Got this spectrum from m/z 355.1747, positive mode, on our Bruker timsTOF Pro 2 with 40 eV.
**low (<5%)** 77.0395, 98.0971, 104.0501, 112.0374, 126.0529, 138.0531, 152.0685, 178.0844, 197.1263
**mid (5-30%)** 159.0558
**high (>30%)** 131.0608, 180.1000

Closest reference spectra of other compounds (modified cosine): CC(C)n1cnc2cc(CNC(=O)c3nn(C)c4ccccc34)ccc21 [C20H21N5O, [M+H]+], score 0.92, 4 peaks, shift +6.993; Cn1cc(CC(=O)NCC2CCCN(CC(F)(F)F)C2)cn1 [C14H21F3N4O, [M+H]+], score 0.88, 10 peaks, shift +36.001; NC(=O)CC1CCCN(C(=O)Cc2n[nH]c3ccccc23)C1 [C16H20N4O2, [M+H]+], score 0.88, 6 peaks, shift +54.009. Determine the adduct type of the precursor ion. [M+H]+. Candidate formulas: C17H21F3N4O (+1.9 ppm), C15H18N10O (+2.6 ppm), C19H30O2S2 (-3.7 ppm), C15H26N6S2 (+3.9 ppm), C10H24FN8O3P (-5.3 ppm); 52 CHNOPSFCl formulas within 10 ppm. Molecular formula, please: C17H21F3N4O. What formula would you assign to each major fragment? 180.1000 C8H13F3N+, 159.0558 C9H7N2O+, 131.0608 C8H7N2+. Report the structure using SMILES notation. O=C(Cc1n[nH]c2ccccc12)NCC1CCN(CC(F)(F)F)CC1.
